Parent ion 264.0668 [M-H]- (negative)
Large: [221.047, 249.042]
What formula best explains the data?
C16H11NO3
Give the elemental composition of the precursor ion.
C16H10NO3-
Key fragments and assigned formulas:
249.042 C15H7NO3-, 221.047 C14H7NO2-
Losses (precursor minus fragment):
CH3 (a methyl radical) to 249.042
Molecule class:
Alkaloids and derivatives > Aristolactams
Which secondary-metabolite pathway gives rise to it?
Alkaloids > Tyrosine alkaloids
What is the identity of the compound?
Piperolactam A
Top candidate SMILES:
COc1cc2c3c(cc4ccccc4c3c1O)NC2=O
MS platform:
Orbitrap ID-X
CE:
60% (normalized)
